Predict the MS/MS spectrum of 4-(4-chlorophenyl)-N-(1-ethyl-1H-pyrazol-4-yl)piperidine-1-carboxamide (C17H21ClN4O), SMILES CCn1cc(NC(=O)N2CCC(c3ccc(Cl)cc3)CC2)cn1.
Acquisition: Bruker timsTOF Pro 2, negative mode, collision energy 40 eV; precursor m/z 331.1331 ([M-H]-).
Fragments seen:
81.0440[20] | 107.0126[227] | 108.0205[999] | 109.0414[204] |
110.9998[75] | 136.0513[87] | 158.0980[90] | 192.0591[88] |
194.0731[30]
Collision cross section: 190.8
